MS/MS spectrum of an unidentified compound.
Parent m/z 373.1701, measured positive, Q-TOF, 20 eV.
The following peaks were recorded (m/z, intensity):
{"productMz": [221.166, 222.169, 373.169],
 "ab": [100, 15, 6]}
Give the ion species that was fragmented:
[M+H]+
Give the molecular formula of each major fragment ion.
221.166 C13H21N2O+
Deduce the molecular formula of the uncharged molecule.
C19H24N4O2S
Total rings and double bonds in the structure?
10
What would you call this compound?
2-(cyclopent-2-en-1-yl)-1-(4-{1-[3-(thiophen-2-yl)-1,2,4-oxadiazol-5-yl]ethyl}piperazin-1-yl)ethan-1-one
Annotation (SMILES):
C1=CCCC1CC(=O)N1CCN(C(C)c2nc(-c3cccs3)no2)CC1
